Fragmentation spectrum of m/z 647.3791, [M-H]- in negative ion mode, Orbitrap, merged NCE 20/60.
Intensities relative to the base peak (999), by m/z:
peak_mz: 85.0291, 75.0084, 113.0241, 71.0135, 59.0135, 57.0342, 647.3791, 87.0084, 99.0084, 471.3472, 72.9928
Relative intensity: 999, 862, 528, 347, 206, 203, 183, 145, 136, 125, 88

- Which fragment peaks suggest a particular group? 113.0241 = hexuronic-acid or hexose ring fragment, 59.0135 = acetate or sugar cross-ring ion
- Assigned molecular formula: C36H56O10
- What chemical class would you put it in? Prenol lipids / Terpene glycosides
- Metabolite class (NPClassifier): Terpenoids; Triterpenoids
- Structure, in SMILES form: CC1(C)CCC2(C(=O)O)CCC3(C)C(=CCC4C5(C)CCC(OC6OC(C(=O)O)C(O)C(O)C6O)C(C)(CO)C5CCC43C)C2C1
- Usual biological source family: Araliaceae
